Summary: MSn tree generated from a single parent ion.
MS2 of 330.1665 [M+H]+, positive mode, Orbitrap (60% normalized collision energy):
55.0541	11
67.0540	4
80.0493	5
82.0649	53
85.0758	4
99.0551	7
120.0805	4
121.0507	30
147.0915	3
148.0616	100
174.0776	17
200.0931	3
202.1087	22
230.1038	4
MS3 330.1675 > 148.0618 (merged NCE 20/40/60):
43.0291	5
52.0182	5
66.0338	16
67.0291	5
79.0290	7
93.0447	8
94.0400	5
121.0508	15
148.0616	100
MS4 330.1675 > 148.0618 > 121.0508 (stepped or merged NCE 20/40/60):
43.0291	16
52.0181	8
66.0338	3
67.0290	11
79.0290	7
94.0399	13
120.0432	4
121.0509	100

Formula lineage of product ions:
C15H20N7O2+ -(C9H14N2O2)-> C6H6N5+ -(CHN)-> C5H5N4+
Formula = C15H19N7O2
Smiles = O=C1CN(C(=O)C2CCN(c3ccc4nncn4n3)CC2)CCN1
